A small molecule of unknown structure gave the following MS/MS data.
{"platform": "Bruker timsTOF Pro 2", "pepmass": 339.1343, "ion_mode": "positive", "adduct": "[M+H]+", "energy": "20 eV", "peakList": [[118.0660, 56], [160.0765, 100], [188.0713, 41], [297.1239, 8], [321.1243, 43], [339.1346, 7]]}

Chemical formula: C19H18N2O4. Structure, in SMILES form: CC(=O)N1c2ccccc2CC1C(=O)NCc1cccc(C(=O)O)c1.
